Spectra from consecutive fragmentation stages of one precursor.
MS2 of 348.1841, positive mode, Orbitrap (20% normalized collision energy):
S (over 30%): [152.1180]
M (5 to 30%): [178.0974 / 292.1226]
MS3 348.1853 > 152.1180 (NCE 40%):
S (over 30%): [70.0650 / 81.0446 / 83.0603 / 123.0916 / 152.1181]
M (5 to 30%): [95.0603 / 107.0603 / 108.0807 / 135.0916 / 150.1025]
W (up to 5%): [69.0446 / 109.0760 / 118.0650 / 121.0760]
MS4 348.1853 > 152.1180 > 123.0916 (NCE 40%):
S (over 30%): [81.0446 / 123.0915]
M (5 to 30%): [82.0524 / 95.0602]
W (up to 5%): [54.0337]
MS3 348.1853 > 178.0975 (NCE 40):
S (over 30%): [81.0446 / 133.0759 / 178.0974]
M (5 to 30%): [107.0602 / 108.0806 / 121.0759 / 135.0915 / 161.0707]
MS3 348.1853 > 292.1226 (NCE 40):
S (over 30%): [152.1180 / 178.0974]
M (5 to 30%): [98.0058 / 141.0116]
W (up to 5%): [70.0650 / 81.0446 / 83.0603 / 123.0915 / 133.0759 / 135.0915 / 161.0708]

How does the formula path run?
C17H26N5OS+ -(C9H12N2OS)-> C8H14N3+ -(CH3N)-> C7H11N2+
C17H26N5OS+ -(C8H14N2S)-> C9H12N3O+
C17H26N5OS+ -(C4H8)-> C13H18N5OS+
Q: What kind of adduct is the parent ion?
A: [M+H]+
Q: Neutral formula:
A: C17H25N5OS
Q: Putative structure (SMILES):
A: CC(C)(C)n1cncc1C1CCCN(C(=O)NCc2nccs2)C1
